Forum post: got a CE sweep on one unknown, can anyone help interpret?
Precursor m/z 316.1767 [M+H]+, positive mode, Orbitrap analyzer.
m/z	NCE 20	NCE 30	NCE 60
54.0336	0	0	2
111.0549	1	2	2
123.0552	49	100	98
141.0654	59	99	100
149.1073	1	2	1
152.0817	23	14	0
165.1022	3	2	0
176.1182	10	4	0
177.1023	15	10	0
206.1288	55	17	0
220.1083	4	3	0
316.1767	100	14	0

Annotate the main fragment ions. 206.1288 C11H16N3O+, 177.1023 C10H13N2O+, 152.0817 C7H10N3O+, 123.0552 C6H7N2O+. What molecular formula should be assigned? C16H21N5O2. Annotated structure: Cc1ccc(OCC2CCN(C(=O)c3cc(C)nn3C)C2)nn1.
